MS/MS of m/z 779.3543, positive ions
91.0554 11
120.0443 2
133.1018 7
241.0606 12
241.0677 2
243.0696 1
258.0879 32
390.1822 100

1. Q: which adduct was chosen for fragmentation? [2M+H]+
2. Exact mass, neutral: 389.1739
3. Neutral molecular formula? C23H23N3O3
4. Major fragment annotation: 390.1822 C23H24N3O3+, 258.0879 C13H12N3O3+, 241.0606 C13H9N2O3+, 133.1018 C10H13+, 91.0554 C7H7+
5. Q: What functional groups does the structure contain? amide, benzene ring, pyridine
6. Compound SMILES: CCCC(NC(=O)c1ccc(NC(=O)c2ccc(=O)[nH]c2)cc1)c1ccccc1
7. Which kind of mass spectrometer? Bruker timsTOF Pro 2
8. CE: 20/40/60 eV combined
9. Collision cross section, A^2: 277.8
